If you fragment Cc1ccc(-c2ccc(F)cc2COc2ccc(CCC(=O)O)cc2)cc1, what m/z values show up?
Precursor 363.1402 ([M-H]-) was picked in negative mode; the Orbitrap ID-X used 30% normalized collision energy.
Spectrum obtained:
Major [over 30%]: [120.0576 [C8H8O-]	135.0448 [C8H7O2-]	363.1388 [C23H20FO3-]	119.0498 [C8H7O-]]
Moderate [5 to 30%]: [108.0213	291.1180	134.0370	164.0476 [C9H8O3-]	121.0656 [C8H9O-]	59.0134 [C2H3O2-]	165.0554 [C9H9O3-]	109.0290	319.1474]
